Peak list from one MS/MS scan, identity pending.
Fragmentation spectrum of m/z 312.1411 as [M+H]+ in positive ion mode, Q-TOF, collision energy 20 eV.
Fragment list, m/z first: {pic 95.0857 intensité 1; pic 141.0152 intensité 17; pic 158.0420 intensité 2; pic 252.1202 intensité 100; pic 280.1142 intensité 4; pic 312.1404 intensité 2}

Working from [M+H]+: M = 312.1411 - 1.0073 = 311.1338 Da.
Exam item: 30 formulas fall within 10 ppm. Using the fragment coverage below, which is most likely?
C11H25N3O3S2 +0.3 ppm, 100%
C11H17N7O4 -1.2 ppm, 100%
C16H19F2NO3 +1.7 ppm, 100%
C10H21N3O8 +3.1 ppm, 100%
C19H18FNO2 +5.4 ppm, 100%
Fragment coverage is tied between C16H19F2NO3 and C11H17N7O4; the assignment is C16H19F2NO3 (+1.7 ppm, RDBE 7).
Main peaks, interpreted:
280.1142 C15H16F2NO2+, loss of methanol (CH4O)
252.1202 C14H16F2NO+, loss of C2H4O2
141.0152 C7H3F2O+, loss of C9H17NO2
Assigned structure COC(=O)C1(NC(=O)c2ccc(F)c(F)c2)CCC(C)CC1; molecular formula C16H19F2NO3.
